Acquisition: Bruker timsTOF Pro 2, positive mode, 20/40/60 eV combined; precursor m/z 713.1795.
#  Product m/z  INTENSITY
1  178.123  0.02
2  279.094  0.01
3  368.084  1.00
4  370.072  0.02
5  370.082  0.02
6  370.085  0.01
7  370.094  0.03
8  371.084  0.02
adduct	[2M+Na]+
neutral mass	345.0947
formula	C17H16FN3O2S
precursor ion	C34H32F2N6NaO4S2+
smiles	Cc1cc(C)n(-c2ccccc2NS(=O)(=O)c2ccccc2F)n1
